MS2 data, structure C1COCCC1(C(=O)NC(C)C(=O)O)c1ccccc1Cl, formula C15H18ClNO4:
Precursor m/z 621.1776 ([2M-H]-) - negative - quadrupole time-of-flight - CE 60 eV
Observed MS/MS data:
114.019	16	C4H4NO3-
186.093	5	C12H12NO-
195.060	3	C11H12ClO-
200.108	2	C13H14NO-
202.088	100	C12H12NO2-
230.119	11	C14H16NO2-
274.109	11	C15H16NO4-
310.084	56	C15H17ClNO4-
CCS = 233.4
